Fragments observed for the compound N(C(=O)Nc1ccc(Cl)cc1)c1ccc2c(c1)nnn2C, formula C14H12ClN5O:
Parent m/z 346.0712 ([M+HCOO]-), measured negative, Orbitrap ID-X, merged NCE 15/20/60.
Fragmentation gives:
mass	119.0607	126.0109	147.0671	300.0657
Intensity	19.3	87.4	14.5	100.0
assignment	C7H7N2-	C6H5ClN-	C7H7N4-	C14H11ClN5O-
